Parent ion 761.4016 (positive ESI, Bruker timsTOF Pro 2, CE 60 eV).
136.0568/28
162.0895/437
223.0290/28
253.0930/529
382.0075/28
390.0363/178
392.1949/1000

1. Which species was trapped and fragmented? [2M+Na]+
2. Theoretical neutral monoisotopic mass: 369.2052
3. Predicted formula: C21H27N3O3
4. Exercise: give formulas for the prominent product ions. 392.1949 C21H27N3NaO3+; 162.0895 C8H13NNaO+
5. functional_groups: carboxylic acid, amide, benzene ring, piperidine, pyrazole
6. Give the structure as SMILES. Cc1cc(C)n(Cc2cccc(C(=O)N3CCCCC3CCC(=O)O)c2)n1
